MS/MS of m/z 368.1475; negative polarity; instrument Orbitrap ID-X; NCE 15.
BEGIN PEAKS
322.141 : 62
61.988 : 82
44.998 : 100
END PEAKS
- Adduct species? [M+HCOO]-
- What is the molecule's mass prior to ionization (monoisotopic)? 323.1495
- Molecular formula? C16H17N7O
- Assigned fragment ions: 322.141 C16H16N7O-
- functional_groups: amide, pyridine, pyrrolidine
- Structure, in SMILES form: O=C(NCc1nnc2ccc(N3CCCC3)nn12)c1ccncc1
